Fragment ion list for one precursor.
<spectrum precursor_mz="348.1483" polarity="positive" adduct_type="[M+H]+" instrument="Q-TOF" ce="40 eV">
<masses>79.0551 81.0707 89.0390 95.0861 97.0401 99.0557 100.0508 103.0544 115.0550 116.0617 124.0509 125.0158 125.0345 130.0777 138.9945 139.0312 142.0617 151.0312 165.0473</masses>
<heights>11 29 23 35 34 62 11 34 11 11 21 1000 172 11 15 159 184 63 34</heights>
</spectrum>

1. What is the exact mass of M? 347.1401
2. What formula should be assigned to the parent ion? C18H23ClN3O2+
3. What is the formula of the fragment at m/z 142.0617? C5H8N3O2+
4. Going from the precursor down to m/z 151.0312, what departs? C9H15N3O2
5. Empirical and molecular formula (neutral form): C18H22ClN3O2
6. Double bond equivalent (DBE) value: 9
7. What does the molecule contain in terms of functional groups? amide; benzene ring; aryl chloride
8. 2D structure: Cc1nnc(CC(=O)NCC2(c3ccccc3Cl)CCCCC2)o1
